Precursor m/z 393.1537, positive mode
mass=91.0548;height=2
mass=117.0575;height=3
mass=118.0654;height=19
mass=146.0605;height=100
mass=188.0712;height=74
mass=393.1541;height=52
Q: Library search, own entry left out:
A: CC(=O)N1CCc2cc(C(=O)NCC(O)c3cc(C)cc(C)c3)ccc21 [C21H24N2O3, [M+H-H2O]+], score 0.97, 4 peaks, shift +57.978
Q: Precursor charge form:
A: [M+H]+
Q: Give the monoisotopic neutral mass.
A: 392.1460
Q: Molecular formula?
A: C19H19F3N4O2
Q: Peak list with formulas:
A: 188.0712 C11H10NO2+; 146.0605 C9H8NO+; 118.0654 C8H8N+
Q: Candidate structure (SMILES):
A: CC(=O)N1CCc2cc(C(=O)N3CCC(C(F)(F)F)n4nc(C)cc43)ccc21
Q: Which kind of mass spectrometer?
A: Bruker timsTOF Pro 2
Q: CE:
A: 20/40/60 eV combined
Q: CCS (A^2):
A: 193.1
